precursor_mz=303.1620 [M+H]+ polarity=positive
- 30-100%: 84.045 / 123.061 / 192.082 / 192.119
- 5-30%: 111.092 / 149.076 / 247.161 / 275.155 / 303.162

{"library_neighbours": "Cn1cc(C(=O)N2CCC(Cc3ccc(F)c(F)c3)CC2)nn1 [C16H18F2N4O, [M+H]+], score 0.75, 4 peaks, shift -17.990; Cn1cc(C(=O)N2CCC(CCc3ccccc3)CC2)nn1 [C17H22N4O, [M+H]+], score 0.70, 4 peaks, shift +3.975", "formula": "C16H19FN4O", "fragments": "192.119 C12H15FN+, 123.061 C8H8F+, 84.045 C4H6NO+", "smiles": "n1nn(C)cc1C(=O)N1CCC(c2ccc(F)cc2C)CC1", "instrument": "Bruker timsTOF Pro 2", "collision_energy": "20 eV", "ccs": "174.9"}
